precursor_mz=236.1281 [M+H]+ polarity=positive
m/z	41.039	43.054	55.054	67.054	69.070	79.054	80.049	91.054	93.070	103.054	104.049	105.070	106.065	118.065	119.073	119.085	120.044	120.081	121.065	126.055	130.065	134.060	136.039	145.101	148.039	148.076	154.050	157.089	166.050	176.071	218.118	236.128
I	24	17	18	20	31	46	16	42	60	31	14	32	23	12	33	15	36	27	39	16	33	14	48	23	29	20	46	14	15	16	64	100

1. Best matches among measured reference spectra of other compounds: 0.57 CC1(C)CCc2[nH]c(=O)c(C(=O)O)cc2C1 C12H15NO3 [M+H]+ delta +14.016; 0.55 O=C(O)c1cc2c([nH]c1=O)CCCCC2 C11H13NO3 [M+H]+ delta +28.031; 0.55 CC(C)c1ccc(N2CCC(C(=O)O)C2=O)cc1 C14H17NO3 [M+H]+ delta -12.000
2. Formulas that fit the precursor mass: C13H17NO3 (-0.1 ppm), C7H18N5O2P (+4.3 ppm), C10H18FNO4 (-4.9 ppm); 6 CHNOPSFCl formulas within 5 ppm
3. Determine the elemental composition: C13H17NO3
4. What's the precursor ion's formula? C13H18NO3+
5. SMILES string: CC(C)C1CCc2[nH]c(=O)c(C(=O)O)cc2C1
6. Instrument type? Orbitrap ID-X
7. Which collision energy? NCE 60%
